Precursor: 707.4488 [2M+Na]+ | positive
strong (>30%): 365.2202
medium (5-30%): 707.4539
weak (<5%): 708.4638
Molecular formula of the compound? C21H30N2O2
Assigned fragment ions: 365.2202 C21H30N2NaO2+
Which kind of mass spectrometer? Bruker timsTOF Pro 2
Collision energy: 20/40/60 eV combined
CCS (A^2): 268.2
